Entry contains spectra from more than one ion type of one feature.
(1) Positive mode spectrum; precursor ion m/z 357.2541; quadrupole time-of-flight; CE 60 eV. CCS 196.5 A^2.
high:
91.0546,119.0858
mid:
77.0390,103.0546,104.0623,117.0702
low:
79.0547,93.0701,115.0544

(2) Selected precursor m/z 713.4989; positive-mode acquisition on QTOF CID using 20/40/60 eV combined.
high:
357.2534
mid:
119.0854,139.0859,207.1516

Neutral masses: 356.2468 from 357.2541 as [M+H]+, 356.2458 from 713.4989 as [2M+H]+.
What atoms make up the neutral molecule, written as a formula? C22H32N2O2
Top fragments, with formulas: from the [M+H]+ precursor, 119.0858 C9H11+, 117.0702 C9H9+, 104.0623 C8H8+, 103.0546 C8H7+, 91.0546 C7H7+
Best-matching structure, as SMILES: COC1(CC(=O)N2CC3(CCN(Cc4cc(C)cc(C)c4)C3)C2)CCC1
